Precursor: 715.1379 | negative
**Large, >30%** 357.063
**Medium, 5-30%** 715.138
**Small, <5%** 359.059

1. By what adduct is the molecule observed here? [2M-H]-
2. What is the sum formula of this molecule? C18H15ClN2O4
3. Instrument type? Bruker timsTOF Pro 2
4. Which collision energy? 20 eV
5. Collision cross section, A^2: 250.8
